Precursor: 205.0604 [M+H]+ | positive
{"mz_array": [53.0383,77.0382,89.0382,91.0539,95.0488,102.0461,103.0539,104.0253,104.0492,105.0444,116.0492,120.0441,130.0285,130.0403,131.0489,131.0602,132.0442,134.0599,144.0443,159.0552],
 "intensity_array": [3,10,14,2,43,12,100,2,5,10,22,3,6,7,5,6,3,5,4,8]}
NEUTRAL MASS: 204.0535
FORMULA: C10H8N2O3
PRECURSOR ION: C10H9N2O3+
FRAGMENTS: 159.0552 C9H7N2O+, 130.0285 C8H4NO+, 77.0382 C6H5+
DIAGNOSTIC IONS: 77.0382 = phenyl
SMILES: O=C(O)Cc1n[nH]c(=O)c2ccccc12
INSTRUMENT: Orbitrap ID-X
COLLISION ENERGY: NCE 60
